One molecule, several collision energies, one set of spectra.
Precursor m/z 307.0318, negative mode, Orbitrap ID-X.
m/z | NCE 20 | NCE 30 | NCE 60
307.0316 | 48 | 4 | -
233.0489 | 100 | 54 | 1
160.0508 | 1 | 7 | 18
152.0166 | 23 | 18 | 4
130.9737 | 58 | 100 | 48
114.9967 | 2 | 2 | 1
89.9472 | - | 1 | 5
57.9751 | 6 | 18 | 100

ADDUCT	[M-H]-
FORMULA	C12H12N4O2S2
SMILES	Cc1nnc(SCC(=O)Nc2oc(C)c(C)c2C#N)s1
NAME	N-(3-cyano-4,5-dimethyl-2-furyl)-2-[(5-methyl-1,3,4-thiadiazol-2-yl)sulfanyl]acetamide
